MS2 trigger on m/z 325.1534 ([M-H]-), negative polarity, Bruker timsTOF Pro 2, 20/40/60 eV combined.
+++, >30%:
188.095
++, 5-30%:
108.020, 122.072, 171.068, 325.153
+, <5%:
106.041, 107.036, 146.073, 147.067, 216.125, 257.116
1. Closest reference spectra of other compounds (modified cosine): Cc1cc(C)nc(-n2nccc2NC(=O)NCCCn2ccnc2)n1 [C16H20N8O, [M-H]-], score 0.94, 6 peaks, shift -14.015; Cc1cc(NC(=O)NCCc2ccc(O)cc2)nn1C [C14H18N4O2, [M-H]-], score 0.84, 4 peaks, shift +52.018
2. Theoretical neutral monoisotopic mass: 326.1604
3. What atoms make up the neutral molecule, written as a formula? C15H18N8O
4. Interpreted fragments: 188.095 C9H10N5-; 171.068 C9H7N4-; 122.072 C6H8N3-; 108.020 C4H2N3O-
5. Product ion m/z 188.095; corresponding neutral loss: C6H7N3O
6. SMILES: Cc1cc(C)nc(-n2nccc2NC(=O)NCCn2cccn2)n1
7. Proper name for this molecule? 3-[1-(4,6-dimethylpyrimidin-2-yl)-1H-pyrazol-5-yl]-1-[2-(1H-pyrazol-1-yl)ethyl]urea
